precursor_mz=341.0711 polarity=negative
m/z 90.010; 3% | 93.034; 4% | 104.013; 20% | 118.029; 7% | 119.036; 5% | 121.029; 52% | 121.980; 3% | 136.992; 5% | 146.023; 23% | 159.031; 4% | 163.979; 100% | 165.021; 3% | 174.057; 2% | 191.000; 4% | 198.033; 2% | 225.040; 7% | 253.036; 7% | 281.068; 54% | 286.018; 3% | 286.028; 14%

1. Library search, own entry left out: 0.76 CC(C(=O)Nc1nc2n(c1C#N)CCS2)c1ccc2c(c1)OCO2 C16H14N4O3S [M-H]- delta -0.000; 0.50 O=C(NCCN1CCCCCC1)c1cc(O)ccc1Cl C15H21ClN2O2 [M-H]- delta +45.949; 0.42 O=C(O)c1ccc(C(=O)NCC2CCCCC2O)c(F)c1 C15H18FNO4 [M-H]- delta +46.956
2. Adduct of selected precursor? [M-H]-
3. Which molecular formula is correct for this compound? C16H14N4O3S
4. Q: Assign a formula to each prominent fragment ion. 286.028 C13H8N3O3S-, 281.068 C14H9N4O3-, 253.036 C12H5N4O3-, 225.040 C11H5N4O2-, 146.023 C8H4NO2-, 136.992 C4HN4S-, 121.029 C7H5O2-, 118.029 C7H4NO-
5. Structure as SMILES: N#Cc1c(NC(=O)Cc2ccc3c(c2)OCCO3)nc2n1CCS2
6. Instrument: Bruker timsTOF Pro 2
7. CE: 40 eV
8. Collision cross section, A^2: 189.2
